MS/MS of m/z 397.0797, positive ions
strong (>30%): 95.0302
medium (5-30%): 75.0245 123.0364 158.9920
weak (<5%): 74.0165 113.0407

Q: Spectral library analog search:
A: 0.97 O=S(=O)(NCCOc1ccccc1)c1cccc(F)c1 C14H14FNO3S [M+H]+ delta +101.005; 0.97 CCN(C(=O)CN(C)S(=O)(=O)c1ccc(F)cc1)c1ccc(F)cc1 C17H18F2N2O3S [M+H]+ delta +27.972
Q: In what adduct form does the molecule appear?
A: [M+H]+
Q: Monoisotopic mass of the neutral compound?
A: 396.0711
Q: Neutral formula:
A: C18H18ClFN2O3S
Q: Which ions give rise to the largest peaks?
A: 158.9920 C6H4FO2S+, 95.0302 C6H4F+
Q: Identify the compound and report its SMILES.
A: O=S(=O)(c1ccc(F)cc1)N(C)CC(=O)N1CCCc2cccc(Cl)c21
Q: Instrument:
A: Bruker timsTOF Pro 2
Q: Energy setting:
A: 60 eV
